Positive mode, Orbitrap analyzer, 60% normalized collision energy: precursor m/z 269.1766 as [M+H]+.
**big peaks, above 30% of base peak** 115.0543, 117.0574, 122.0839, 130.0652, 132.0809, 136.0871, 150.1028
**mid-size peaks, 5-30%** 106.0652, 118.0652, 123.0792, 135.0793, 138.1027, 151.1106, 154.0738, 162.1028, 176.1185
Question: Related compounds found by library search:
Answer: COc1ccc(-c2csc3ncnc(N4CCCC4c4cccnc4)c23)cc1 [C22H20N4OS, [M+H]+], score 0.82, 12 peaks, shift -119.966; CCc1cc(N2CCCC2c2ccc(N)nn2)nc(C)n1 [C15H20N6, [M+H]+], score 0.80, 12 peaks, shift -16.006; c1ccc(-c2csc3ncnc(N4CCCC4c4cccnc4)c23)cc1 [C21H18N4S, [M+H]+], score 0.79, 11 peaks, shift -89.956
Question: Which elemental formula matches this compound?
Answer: C16H20N4
Question: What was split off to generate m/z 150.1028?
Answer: C8H9N
Question: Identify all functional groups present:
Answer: pyridine; pyrrolidine; pyrimidine
Question: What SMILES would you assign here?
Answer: CC(C)c1cc(N2CCCC2c2cccnc2)ncn1
